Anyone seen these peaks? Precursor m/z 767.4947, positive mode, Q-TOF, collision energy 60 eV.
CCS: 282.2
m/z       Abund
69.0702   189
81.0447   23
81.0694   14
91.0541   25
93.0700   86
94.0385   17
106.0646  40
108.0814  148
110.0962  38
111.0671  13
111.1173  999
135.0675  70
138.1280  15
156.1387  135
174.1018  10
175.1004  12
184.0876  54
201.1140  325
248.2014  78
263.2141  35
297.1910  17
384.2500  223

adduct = [2M+H]+
neutral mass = 383.2434
formula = C20H29N7O
precursor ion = C40H59N14O2+
groups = amide
smiles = CC1(C(=O)NC2CC3(C2)CC(Nc2ccc4nnnn4n2)C3)CCCCCC1
